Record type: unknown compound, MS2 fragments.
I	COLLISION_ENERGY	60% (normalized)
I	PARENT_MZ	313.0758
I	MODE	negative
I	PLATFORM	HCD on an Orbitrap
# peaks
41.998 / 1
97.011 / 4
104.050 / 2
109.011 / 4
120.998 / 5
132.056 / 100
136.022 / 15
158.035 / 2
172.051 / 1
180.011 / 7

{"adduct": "[M-H]-", "formula": "C15H14N4O2S", "smiles": "c12ccccc1nc(NC(=O)CNC(=O)c1sccc1C)[nH]2", "name": "N-(1H-1,3-BENZODIAZOL-2-YL)-2-[(3-METHYLTHIOPHEN-2-YL)FORMAMIDO]ACETAMIDE"}
